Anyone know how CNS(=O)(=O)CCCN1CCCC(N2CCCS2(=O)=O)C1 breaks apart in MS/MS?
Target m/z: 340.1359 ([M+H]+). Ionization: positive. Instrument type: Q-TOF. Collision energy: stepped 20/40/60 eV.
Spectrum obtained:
340.1368 100 C12H26N3O4S2+
219.1167 43 C9H19N2O2S+
134.0275 18 C4H8NO2S+
136.0432 18 C4H10NO2S+
96.0815 14 C6H10N+
84.0814 12 C5H10N+
124.1127 10 C8H14N+
93.9964 10 CH4NO2S+
309.0945 6 C11H21N2O4S2+
217.1011 5 C9H17N2O2S+
78.0016 5 CH4NOS+
98.0969 3 C6H12N+
CCS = 172.7
